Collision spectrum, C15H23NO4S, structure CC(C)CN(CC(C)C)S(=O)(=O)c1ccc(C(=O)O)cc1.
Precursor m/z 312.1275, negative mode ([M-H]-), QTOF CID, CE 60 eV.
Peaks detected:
mzs = np.array([63.9624, 64.9703, 76.0319, 139.9936])
intensities = np.array([217, 178, 999, 284])
Ion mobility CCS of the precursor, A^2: 182.6
